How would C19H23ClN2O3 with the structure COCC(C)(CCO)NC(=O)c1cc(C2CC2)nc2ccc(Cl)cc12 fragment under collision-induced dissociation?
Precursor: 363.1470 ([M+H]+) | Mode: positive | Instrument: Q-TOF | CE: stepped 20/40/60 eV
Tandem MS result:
high [above 30% of base peak]: m/z 363.149; 247.065
mid [5-30%]: m/z 219.070; 204.058; 203.050; 162.012
Collision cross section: 188.1
